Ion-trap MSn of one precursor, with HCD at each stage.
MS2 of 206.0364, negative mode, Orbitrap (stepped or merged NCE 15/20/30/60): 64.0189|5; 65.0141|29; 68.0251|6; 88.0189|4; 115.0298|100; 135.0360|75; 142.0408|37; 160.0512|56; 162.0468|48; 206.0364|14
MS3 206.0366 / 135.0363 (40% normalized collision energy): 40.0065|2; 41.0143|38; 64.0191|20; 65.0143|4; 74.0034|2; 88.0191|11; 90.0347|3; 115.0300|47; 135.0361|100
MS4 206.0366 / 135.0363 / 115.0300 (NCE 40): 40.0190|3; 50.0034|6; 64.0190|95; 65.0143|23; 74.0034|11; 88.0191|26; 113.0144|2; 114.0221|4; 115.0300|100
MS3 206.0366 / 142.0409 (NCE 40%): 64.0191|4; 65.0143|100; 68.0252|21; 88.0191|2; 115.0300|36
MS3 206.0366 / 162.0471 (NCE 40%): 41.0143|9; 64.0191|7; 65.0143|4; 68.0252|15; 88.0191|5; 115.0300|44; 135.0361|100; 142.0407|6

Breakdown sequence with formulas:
C9H5FN3O2-, minus CHFO2 gives C8H4N3-
C9H5FN3O2-, minus CO2 gives C8H5FN3-
State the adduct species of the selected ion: [M-H]-. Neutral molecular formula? C9H6FN3O2. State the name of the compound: 3-fluoro-4-(1H-1,2,4-triazol-1-yl)benzoic acid. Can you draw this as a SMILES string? O=C(O)c1ccc(-n2cncn2)c(F)c1.
